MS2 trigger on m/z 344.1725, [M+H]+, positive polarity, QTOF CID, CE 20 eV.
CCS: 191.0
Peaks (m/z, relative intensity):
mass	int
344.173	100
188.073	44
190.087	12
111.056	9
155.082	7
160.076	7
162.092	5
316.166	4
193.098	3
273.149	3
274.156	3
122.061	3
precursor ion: C17H22N5O3+
formula: C17H21N5O3
rdbe: 10
groups: amide; methoxy; secondary amine; benzene ring; morpholine; pyrrolidine
smiles: COc1ccc(-n2nnc(C(=O)N3CCOC4CNCC43)c2C)cc1
name: 4-[(4aR,7aS)-octahydropyrrolo[3,4-b][1,4]oxazine-4-carbonyl]-1-(4-methoxyphenyl)-5-methyl-1H-1,2,3-triazole
